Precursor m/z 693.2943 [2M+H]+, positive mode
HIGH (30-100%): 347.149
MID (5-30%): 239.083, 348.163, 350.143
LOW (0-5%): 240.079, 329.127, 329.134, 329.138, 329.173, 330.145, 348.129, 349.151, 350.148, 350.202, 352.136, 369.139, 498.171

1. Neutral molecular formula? C20H18N4O2
2. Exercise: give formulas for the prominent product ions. 347.149 C20H19N4O2+, 329.138 C20H17N4O+, 239.083 C14H11N2O2+
3. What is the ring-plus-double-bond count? 14
4. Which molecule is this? 2-methyl-N-(3-{[(pyridin-2-yl)methyl]carbamoyl}phenyl)pyridine-3-carboxamide
5. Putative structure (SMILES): Cc1ncccc1C(=O)Nc1cccc(C(=O)NCc2ccccn2)c1
6. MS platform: Bruker timsTOF Pro 2
7. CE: 20/40/60 eV combined
